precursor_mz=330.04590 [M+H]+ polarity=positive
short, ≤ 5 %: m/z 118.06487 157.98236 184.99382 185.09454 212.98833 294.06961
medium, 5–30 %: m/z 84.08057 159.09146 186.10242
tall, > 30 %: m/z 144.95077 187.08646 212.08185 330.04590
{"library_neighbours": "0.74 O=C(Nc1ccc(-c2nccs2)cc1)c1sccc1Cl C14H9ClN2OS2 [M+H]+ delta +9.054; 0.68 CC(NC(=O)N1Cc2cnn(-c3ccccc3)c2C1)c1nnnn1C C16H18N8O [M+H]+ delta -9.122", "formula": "C16H12ClN3OS", "name": "5-chloro-N-[2-(4-methylphenyl)pyrimidin-5-yl]thiophene-2-carboxamide", "smiles": "Cc1ccc(-c2ncc(NC(=O)c3ccc(Cl)s3)cn2)cc1", "instrument": "Orbitrap ID-X", "collision_energy": "NCE 45"}
